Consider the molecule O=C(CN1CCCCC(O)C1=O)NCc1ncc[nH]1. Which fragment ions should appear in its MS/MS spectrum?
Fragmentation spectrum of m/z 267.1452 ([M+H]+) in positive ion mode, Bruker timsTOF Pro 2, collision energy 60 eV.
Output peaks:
moz=81.0455 | rel=100 | ion=C4H5N2+ / moz=85.0657 | rel=74 | ion=C5H9O+ / moz=114.0921 | rel=70 | ion=C6H12NO+ / moz=96.0816 | rel=31 | ion=C6H10N+ / moz=70.0661 | rel=18 | ion=C4H8N+ / moz=67.0552 | rel=8 | ion=C5H7+ / moz=94.0661 | rel=4 | ion=C6H8N+ / moz=79.0544 | rel=4 | ion=C6H7+
Collision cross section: 158.6
